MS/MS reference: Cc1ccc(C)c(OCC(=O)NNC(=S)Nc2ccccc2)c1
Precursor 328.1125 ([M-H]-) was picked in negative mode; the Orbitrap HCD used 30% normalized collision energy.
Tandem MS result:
41.998:4[CNO-] 117.045:8 120.081:2[C8H10N-] 121.065:100[C8H9O-] 193.097:11[C10H13N2O2-]
